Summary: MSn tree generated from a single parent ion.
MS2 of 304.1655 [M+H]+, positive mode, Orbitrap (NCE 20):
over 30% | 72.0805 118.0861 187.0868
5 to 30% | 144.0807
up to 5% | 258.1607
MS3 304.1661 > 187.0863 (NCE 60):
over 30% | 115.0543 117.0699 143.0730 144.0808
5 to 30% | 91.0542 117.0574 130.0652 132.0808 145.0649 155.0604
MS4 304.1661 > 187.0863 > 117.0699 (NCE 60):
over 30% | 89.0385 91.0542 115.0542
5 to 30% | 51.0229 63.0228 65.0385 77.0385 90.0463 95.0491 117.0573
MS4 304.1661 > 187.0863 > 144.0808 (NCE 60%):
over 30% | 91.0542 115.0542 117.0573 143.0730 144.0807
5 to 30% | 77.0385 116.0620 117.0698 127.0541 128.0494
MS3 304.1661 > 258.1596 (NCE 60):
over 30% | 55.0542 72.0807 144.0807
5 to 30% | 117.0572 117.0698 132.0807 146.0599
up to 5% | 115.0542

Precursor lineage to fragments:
C16H22N3O3+ -(C5H11NO2)-> C11H11N2O+ -(CHNO)-> C10H10N+
C16H22N3O3+ -(CH2O2)-> C15H20N3O+
Question: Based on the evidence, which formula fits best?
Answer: C16H21N3O3
Question: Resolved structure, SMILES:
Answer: CC(C)C(NC(=O)NCCc1c[nH]c2ccccc12)C(=O)O
